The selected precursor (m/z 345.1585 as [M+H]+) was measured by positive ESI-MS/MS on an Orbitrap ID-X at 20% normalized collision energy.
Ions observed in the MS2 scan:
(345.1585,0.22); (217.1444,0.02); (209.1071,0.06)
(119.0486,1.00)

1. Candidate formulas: C17H21ClN6 (-1.2 ppm), C22H20N2O2 (-3.6 ppm), C14H22ClFN6O (-4.5 ppm), C10H17F5N8 (+4.6 ppm); 30 CHNOPSFCl formulas within 5 ppm
2. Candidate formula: C22H20N2O2
3. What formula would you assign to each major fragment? 209.1071 C14H13N2+; 119.0486 C8H7O+
4. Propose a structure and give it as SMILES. Cc1ccccc1C(=O)Nc1ccccc1NC(=O)c1ccccc1C
